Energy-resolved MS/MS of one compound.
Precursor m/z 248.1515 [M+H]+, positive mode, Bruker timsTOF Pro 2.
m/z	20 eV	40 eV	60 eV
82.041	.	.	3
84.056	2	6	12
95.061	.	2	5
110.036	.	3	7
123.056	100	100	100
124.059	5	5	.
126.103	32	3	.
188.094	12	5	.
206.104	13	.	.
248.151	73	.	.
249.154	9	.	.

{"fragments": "206.104 C9H12N5O+; 188.094 C9H10N5+; 126.103 C6H12N3+; 123.056 C6H7N2O+; 84.056 C3H6N3+", "formula": "C12H17N5O", "smiles": "CCCn1nccc1NC(=O)c1n[nH]c(C)c1C"}
